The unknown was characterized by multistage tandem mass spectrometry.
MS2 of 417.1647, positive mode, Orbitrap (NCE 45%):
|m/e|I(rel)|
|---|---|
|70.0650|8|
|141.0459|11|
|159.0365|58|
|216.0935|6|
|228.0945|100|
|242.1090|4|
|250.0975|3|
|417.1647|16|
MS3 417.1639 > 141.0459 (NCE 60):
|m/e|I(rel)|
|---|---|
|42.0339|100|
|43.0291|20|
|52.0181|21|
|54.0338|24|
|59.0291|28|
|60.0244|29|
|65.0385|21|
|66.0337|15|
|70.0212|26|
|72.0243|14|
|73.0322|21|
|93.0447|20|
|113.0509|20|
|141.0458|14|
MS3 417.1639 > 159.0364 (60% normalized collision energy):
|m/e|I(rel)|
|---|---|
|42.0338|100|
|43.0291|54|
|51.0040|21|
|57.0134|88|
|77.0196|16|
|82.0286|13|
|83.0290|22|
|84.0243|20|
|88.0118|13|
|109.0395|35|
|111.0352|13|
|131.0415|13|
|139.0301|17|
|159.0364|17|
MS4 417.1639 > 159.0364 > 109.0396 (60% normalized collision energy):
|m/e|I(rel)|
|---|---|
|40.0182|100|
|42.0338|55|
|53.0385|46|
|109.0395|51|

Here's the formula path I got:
C20H20F3N6O+ -(C14H14F2N4)-> C6H6FN2O+
C20H20F3N6O+ -(C14H15FN4)-> C6H5F2N2O+ -(CF2)-> C5H5N2O+
{"adduct": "[M+H]+", "formula": "C20H19F3N6O", "smiles": "Cn1cc(C(=O)N2CCN(c3ncnc(-c4ccccc4)c3F)CC2)c(C(F)F)n1"}
